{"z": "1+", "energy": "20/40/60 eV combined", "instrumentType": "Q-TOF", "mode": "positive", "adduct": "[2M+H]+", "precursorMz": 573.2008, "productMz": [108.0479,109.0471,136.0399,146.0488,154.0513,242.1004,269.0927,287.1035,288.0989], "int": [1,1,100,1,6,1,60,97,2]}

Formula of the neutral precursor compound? C15H14N2O4
Proposed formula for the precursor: C30H29N4O8+
Please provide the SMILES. O=C(O)Cc1ccccc1NC(=O)c1coc(C2CC2)n1
